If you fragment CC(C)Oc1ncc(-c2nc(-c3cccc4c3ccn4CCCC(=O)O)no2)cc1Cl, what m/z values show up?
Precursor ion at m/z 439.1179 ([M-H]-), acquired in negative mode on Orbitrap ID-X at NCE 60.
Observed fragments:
274.050 7
238.039 7
195.992 7
182.036 8
156.057 57
155.049 100
152.986 6
127.991 3
